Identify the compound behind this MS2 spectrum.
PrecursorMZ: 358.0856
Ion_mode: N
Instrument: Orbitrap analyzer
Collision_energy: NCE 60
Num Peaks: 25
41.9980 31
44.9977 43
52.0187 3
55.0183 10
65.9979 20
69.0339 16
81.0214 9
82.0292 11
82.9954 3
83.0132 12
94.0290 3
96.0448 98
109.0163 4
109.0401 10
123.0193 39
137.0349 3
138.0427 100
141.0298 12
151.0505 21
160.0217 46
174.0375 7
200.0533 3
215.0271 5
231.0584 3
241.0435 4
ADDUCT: [M+HCOO]-
NEUTRAL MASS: 313.0885
FRAGMENTS: 160.0217 C9H6NS-, 138.0427 C6H6N2O2-, 123.0193 C5H3N2O2-, 96.0448 C5H6NO-, 41.9980 CNO-
DIAGNOSTIC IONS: 41.9980 = cyanate
FORMULA: C16H15N3O2S
RDBE: 11
GROUPS: amide, pyridine, thiophene
SMILES: Cc1noc(C)c1C(=O)NCc1ccnc(-c2cccs2)c1
